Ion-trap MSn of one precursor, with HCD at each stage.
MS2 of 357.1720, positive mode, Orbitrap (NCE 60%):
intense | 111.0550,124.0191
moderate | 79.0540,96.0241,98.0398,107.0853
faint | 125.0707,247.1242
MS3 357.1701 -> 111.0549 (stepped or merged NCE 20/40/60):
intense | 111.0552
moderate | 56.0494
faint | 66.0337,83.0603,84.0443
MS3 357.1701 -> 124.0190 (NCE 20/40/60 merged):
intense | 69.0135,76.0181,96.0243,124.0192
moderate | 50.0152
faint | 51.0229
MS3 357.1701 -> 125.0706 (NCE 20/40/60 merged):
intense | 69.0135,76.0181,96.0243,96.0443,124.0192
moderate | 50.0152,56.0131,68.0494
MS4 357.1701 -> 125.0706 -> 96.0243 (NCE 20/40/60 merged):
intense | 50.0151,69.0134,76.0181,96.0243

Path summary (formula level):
C19H22FN4O2+ -(C14H15FN2O)-> C5H7N2O+
C19H22FN4O2+ -(C13H19N3O)-> C6H3FNO+
C19H22FN4O2+ -(C13H13FN2O)-> C6H9N2O+
1. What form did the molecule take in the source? [M+H]+
2. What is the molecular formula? C19H21FN4O2
3. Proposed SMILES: Cc1cnc(OCC23CCCC2CN(C(=O)c2ccncc2F)C3)nc1
